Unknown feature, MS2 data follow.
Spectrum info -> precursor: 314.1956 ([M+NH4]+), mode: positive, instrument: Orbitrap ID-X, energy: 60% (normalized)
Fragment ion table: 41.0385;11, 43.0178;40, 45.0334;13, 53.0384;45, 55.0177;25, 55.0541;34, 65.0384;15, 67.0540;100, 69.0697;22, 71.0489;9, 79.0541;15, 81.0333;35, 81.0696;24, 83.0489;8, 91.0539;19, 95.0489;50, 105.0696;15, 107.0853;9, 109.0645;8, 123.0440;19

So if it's [M+NH4]+, the molecule itself is 314.1956 - 18.0338 = 296.1618 Da.
With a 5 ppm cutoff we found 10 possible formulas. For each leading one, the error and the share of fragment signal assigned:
C16H24O5 -2.0 ppm, 100%
C17H25FOS +2.6 ppm, 96%
C17H28S2 -5.0 ppm, 60%
The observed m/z 123.0440 matches C7H7O2+, which is contained in C16H24O5 and absent from C17H25FOS.
Top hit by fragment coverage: C16H24O5 [-2.0 ppm, RDBE 5]
Diagnostic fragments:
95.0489 C6H7O+, loss of C10H21NO4
81.0696 C6H9+, loss of C10H19NO5
81.0333 C5H5O+, loss of C11H23NO4
69.0697 C5H9+, loss of C11H19NO5; prenyl cation
67.0540 C5H7+, loss of C11H21NO5
55.0541 C4H7+, loss of C12H21NO5
55.0177 C3H3O+, loss of C13H25NO4
53.0384 C4H5+, loss of C12H23NO5
43.0178 C2H3O+, loss of C14H25NO4
Origin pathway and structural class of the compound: Terpenoids; Meroterpenoids; Miscellaneous meroterpenoids
Taxa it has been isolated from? Pseudallescheria boydii
Which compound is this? Ovalicin, C16H24O5, SMILES COC1C(=O)CCC2(CO2)C1(O)C1(C)OC1CC=C(C)C.
